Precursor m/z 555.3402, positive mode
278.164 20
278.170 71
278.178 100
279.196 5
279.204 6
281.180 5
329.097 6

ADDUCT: [2M+H]+
NEUTRAL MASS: 277.1678
FORMULA: C16H23NO3
INSTRUMENT: Bruker timsTOF Pro 2
COLLISION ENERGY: 20 eV
CCS: 235.2
